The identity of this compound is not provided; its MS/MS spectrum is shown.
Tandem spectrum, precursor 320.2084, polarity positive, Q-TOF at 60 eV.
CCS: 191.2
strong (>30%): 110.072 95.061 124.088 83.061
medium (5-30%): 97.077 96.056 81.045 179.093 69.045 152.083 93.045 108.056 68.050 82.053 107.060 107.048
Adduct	[M+H]+
Formula	C16H25N5O2
Smiles	CC1CCC(NC(=O)N2CCN(c3cnn(C)c3)C(=O)C2)CC1
